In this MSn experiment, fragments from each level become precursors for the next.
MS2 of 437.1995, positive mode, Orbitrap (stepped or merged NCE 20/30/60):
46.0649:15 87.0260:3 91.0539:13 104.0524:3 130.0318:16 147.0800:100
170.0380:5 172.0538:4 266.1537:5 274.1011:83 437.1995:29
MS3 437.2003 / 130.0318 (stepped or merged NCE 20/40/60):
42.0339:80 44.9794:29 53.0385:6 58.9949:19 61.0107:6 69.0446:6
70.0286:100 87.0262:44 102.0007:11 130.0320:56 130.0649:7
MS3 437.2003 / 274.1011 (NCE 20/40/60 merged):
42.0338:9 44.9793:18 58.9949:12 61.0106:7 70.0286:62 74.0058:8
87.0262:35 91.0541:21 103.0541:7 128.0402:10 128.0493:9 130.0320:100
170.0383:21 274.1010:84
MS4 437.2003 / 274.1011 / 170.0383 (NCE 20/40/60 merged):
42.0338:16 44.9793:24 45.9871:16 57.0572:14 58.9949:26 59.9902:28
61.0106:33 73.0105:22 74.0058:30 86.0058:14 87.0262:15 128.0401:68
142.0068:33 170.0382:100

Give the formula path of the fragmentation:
C24H29N4O2S+, minus C10H13NO gives C14H16N3OS+, minus C8H8 gives C6H8N3OS+
Q: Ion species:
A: [M+H]+
Q: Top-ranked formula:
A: C24H28N4O2S
Q: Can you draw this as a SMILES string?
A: CC(C)c1ccc(C(=O)NC(Cc2ccccc2)c2nnc(N3CCSCC3)o2)cc1
